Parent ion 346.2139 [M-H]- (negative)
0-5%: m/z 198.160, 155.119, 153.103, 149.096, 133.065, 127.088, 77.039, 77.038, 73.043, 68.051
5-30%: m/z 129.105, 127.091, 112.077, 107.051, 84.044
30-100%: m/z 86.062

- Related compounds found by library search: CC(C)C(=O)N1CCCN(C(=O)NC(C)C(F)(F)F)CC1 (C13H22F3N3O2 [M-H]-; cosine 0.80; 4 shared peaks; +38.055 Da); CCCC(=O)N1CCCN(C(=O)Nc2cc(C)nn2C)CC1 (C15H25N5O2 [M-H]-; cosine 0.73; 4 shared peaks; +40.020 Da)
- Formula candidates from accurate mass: C19H29N3O3 (+0.8 ppm), C9H27F2N9O3 (+2.0 ppm), C14H27F2N7O (-9.6 ppm), C15H33N5S2 (+9.9 ppm); 19 CHNOPSFCl formulas within 10 ppm
- Neutral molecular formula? C19H29N3O3
- What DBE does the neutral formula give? 7
- Enter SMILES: C(=O)(NCCN1CCN(C(C)=O)CC1)C(C)(C)Cc1ccc(O)cc1
- Which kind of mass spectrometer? Bruker timsTOF Pro 2
- Energy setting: 60 eV
- CCS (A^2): 184.4
